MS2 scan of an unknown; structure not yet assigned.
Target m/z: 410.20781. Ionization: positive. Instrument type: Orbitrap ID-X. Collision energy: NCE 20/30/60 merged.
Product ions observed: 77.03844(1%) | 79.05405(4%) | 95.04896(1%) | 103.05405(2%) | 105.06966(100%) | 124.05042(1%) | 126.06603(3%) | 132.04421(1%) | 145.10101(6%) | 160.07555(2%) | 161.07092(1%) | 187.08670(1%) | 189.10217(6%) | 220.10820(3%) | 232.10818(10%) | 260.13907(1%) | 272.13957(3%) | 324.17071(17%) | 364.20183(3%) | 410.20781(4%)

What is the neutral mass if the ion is [M+H]+? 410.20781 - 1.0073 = 409.2005 Da.
Considering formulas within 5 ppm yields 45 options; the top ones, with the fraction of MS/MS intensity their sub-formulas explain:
C16H27N9O2S -0.8 ppm, 100%
C23H27N3O4 +0.9 ppm, 100%
C18H28ClN7O2 +3.0 ppm, 98%
Parsimony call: C23H27N3O4 (+0.9 ppm, RDBE 12) beats C16H27N9O2S, which covers the fragments equally but needs more heteroatom kinds.
Assigned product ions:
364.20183 C22H26N3O2+, loss of formic acid (or H2O + CO) (CH2O2)
324.17071 C19H22N3O2+, loss of C4H6O2
272.13957 C15H18N3O2+, loss of C8H10O2
232.10818 C12H14N3O2+, loss of C11H14O2
220.10820 C11H14N3O2+, loss of C12H14O2
145.10101 C11H13+, loss of C12H15N3O4
105.06966 C8H9+, loss of C15H19N3O4
79.05405 C6H7+, loss of C17H21N3O4
Fragments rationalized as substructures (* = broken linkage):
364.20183 *C(C)(C)Oc1ccc(CCCc2nn(Cc3ccc(C)cc3)c(=O)[nH]2)cc1
324.17071 *Oc1ccc(CCCc2nn(Cc3ccc(C)cc3)c(=O)[nH]2)cc1
272.13957 *Cn1nc(CCCc2ccc(OC(*)(C)C)cc2)[nH]c1=O
232.10818 *Cn1nc(CCCc2ccc(O*)cc2)[nH]c1=O
Final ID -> Cc1ccc(Cn2nc(CCCc3ccc(OC(C)(C)C(=O)O)cc3)[nH]c2=O)cc1 | C23H27N3O4
